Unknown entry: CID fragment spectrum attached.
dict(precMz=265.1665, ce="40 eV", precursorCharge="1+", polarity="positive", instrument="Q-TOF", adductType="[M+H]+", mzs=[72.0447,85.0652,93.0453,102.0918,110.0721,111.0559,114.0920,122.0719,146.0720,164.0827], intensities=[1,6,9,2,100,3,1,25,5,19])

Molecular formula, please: C13H20N4O2
Translate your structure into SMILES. N(C(=O)CCNC(=O)CC(C)C)c1nccc(C)n1
Known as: 3-methyl-N-{2-[(4-methylpyrimidin-2-yl)carbamoyl]ethyl}butanamide
